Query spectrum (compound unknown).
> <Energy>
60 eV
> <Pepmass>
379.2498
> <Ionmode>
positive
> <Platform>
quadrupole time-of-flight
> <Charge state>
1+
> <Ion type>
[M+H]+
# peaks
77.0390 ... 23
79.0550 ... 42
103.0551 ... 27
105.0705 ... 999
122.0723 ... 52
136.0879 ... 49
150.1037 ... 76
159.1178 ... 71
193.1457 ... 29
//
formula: C23H30N4O
smiles: Cc1cccc(C2(C(=O)N3CCCN(c4ccc(C)nn4)CC3)CCCC2)c1
name: 1-[1-(3-methylphenyl)cyclopentanecarbonyl]-4-(6-methylpyridazin-3-yl)-1,4-diazepane
